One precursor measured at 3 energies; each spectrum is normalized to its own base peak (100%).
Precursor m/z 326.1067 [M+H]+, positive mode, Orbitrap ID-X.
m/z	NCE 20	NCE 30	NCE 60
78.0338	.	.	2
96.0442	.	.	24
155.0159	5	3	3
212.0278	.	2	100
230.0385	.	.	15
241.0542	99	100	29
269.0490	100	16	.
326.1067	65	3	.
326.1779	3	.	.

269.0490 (C13H9N4OS+) is most intense at low collision energy but is overtaken by 212.0278 (C11H6N3S+) at high collision energy.
fragments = 269.0490 C13H9N4OS+; 241.0542 C12H9N4S+; 230.0385 C11H8N3OS+; 212.0278 C11H6N3S+; 96.0442 C5H6NO+
formula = C16H15N5OS
smiles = O=C(CNc1nc(-c2ccccn2)nc2sccc12)NC1CC1
